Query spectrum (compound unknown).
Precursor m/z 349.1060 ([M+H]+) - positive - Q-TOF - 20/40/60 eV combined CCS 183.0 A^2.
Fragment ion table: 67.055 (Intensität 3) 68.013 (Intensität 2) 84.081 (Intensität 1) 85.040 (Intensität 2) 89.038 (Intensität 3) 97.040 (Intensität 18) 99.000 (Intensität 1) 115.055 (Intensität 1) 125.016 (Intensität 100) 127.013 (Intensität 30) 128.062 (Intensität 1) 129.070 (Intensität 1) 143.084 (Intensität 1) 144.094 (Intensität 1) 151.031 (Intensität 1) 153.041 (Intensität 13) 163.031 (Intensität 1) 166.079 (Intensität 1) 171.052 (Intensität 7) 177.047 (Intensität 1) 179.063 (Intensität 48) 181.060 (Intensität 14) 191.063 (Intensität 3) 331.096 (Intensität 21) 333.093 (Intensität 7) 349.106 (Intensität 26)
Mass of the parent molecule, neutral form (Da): 348.0989
What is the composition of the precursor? C16H18ClN4O3+
Which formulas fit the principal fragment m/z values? 331.096 C16H16ClN4O2+, 179.063 C11H12Cl+, 125.016 C7H6Cl+
Fragment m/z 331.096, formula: C16H16ClN4O2+
Can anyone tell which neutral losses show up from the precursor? H2O (water) to 331.096
Do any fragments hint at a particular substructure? 125.016 = chlorobenzyl
Formula: C16H17ClN4O3
Count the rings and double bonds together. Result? 10
Substructures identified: carboxylic acid; amide; benzene ring; aryl chloride
Structure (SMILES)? O=C(Cn1cc(C(=O)O)nn1)NC1(c2cccc(Cl)c2)CCCC1
Identify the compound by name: 1-({[1-(3-chlorophenyl)cyclopentyl]carbamoyl}methyl)-1H-1,2,3-triazole-4-carboxylic acid
